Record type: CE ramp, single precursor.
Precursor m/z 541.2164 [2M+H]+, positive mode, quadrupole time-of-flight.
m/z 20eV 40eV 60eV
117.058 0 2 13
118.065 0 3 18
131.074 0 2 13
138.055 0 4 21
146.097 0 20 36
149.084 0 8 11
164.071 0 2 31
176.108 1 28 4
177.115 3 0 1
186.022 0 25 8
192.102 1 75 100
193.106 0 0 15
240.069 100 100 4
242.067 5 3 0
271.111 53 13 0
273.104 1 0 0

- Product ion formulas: 271.111 C12H19N2O3S+, 240.069 C11H14NO3S+, 186.022 C7H8NO3S+, 176.108 C11H14NO+, 146.097 C10H12N+, 131.074 C9H9N+, 118.065 C8H8N+, 117.058 C8H7N+
- Elemental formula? C12H18N2O3S
- What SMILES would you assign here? CNS(=O)(=O)c1ccc(NC2CCC2)cc1OC
